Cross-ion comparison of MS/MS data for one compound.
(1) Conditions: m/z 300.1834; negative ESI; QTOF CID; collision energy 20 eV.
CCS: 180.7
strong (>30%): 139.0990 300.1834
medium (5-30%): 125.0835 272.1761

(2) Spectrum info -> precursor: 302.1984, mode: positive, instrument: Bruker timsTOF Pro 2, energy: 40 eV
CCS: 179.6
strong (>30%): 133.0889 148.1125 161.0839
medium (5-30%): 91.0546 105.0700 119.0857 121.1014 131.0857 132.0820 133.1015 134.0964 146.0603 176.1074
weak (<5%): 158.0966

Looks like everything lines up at 301.1907 from 300.1834 as [M-H]-; 301.1911 from 302.1984 as [M+H]+ neutral.
{"formula": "C16H23N5O", "fragments": "from the [M+H]+ precursor, 176.1074 C11H14NO+, 148.1125 C10H14N+, 134.0964 C9H12N+, 133.0889 C9H11N+, 121.1014 C9H13+", "smiles": "Cc1cc(C)c(NC(=O)Cn2nnnc2C(C)(C)C)c(C)c1"}
